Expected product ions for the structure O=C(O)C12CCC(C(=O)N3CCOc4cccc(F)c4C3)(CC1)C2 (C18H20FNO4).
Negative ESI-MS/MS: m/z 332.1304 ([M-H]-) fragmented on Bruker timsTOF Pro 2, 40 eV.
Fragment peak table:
STRONG | 164.108 [C10H14NO-]	111.026 [C6H4FO-]
MEDIUM | 138.037 [C7H5FNO-]	166.068 [C9H9FNO-]	332.132 [C18H19FNO4-]	208.099	124.033 [C7H5FO-]	121.065 [C8H9O-]	240.103 [C15H14NO2-]
WEAK | 96.047	96.044	165.116 [C10H15NO-]
Ion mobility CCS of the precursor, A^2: 185.9
